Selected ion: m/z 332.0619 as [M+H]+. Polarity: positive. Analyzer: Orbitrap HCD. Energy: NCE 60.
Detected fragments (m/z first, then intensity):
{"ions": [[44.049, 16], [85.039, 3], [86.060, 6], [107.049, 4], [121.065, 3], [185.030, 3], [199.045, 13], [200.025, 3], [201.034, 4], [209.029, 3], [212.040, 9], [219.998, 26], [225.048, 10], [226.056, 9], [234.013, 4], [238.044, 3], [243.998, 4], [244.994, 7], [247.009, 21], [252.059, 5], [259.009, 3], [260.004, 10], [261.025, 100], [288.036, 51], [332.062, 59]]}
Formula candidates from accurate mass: C16H14ClN3OS (0.0 ppm), C13H17NO5S2 (-0.6 ppm), C7H15F5N3O2PS (+1.1 ppm), C11H17ClF2NO4P (-1.7 ppm); 39 CHNOPSFCl formulas within 5 ppm. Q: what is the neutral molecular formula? C16H14ClN3OS. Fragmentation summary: 288.036 C14H11ClN3S+, 260.004 C12H7ClN3S+, 252.059 C14H10N3S+, 247.009 C12H8ClN2S+, 244.994 C12H6ClN2S+, 212.040 C12H8N2S+, 86.060 C4H8NO+, 44.049 C2H6N+. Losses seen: C4H9NO (morpholine) to 244.994. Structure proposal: Clc1ccc(-c2csc3ncnc(N4CCOCC4)c23)cc1. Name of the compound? 4-[5-(4-chlorophenyl)thieno[2,3-d]pyrimidin-4-yl]morpholine.
